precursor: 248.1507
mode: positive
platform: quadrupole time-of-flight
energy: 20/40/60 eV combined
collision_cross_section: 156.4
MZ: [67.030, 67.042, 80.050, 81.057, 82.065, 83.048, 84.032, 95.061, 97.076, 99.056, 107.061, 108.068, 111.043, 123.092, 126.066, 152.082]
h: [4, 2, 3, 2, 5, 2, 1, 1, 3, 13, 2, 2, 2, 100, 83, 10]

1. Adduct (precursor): [M+H]+
2. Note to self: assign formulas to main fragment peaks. 152.082 C7H10N3O+, 126.066 C5H8N3O+, 123.092 C7H11N2+, 67.030 C3H3N2+
3. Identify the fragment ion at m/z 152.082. C7H10N3O+
4. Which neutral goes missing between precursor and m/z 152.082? C5H8N2
5. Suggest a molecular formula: C12H17N5O
6. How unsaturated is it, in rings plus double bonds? 7
7. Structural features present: methoxy, aniline nitrogen, pyrazole, pyrimidine
8. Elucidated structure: COc1cc(NC(C)c2cn(C)nc2C)ncn1
